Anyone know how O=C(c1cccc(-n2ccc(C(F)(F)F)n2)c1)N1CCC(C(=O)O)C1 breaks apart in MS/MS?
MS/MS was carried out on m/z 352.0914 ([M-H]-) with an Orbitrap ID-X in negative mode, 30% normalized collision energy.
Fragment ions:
ms2 <- data.frame(peak_mz = c(41.9981, 116.0501, 135.0172, 211.0481, 213.1027, 254.0539, 308.1009, 352.0909),
  h = c(38, 94, 76, 503, 80, 112, 999, 206),
  ann = c("CNO-", "C8H6N-", "C4H2F3N2-", "C10H6F3N2-", NA, NA, "C15H13F3N3O-", "C16H13F3N3O3-"))
